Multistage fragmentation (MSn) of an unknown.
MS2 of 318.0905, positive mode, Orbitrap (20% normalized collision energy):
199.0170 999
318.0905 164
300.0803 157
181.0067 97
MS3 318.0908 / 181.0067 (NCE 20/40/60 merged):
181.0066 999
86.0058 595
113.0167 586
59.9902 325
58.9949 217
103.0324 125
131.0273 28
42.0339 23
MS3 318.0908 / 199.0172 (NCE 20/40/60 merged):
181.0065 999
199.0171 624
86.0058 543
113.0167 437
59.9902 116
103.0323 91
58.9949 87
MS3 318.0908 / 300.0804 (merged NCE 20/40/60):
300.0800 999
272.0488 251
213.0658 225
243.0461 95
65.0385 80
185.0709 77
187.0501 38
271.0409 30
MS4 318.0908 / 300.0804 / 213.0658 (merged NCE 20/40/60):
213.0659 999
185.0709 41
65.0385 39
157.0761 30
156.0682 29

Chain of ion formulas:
C15H16N3O3S+, minus C8H11NO gives C7H5N2O2S+
C15H16N3O3S+, minus H2O gives C15H14N3O2S+
Question: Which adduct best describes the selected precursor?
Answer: [M+H]+
Question: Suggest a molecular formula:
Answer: C15H15N3O3S
Question: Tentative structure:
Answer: CCOc1ccc(NC(=O)c2cnc3n(c2=O)CCS3)cc1
